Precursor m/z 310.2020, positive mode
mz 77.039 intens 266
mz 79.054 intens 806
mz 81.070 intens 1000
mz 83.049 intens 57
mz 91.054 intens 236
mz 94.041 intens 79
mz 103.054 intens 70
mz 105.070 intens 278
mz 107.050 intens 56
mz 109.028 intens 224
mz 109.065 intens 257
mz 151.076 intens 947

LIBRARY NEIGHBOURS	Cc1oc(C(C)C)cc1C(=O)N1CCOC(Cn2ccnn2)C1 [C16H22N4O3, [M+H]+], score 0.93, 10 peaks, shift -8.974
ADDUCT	[M+H]+
CANDIDATE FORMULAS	C18H23N5 (-2.0 ppm), C17H27NO4 (+2.3 ppm), C11H28N5O3P (+5.7 ppm), C17H28ClN3 (-7.9 ppm), C14H31NO4S (-8.6 ppm); 14 CHNOPSFCl formulas within 10 ppm
FORMULA	C17H27NO4
PRECURSOR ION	C17H28NO4+
FRAGMENTS	151.076 C9H11O2+, 109.065 C7H9O+, 109.028 C6H5O2+, 105.070 C8H9+, 91.054 C7H7+, 81.070 C6H9+, 79.054 C6H7+, 77.039 C6H5+
GROUPS	amide; alcohol; furan
SMILES	Cc1oc(C(C)C)cc1C(=O)NC(CCO)C1CCOCC1
INSTRUMENT	Bruker timsTOF Pro 2
COLLISION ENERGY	60 eV
CCS	179.0
